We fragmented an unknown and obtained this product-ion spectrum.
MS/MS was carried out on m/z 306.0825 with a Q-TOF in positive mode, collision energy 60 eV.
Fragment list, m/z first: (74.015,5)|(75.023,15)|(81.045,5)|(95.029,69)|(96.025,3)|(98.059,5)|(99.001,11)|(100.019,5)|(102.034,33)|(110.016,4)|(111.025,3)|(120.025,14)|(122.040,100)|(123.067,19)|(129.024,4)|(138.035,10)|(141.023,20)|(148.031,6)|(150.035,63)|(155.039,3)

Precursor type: [M+H]+
Q: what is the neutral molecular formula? C13H12FN5OS
In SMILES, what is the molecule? Nc1nnc(SCc2nc3cc(F)ccc3o2)n1C1CC1
